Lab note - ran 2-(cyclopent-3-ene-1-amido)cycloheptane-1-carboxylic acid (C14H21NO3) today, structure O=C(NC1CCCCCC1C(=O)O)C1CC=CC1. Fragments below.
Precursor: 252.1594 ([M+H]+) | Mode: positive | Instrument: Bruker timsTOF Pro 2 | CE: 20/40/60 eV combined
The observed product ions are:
252.159 97 C14H22NO3+
234.150 616 C14H20NO2+
158.118 169 C8H16NO2+
140.107 545 C8H14NO+
123.081 999 C8H11O+
112.076 35 C6H10NO+
97.102 28 C7H13+
95.086 576 C7H11+
95.049 48 C6H7O+
93.070 65 C7H9+
77.038 31 C6H5+
67.054 307 C5H7+
65.039 48 C5H5+
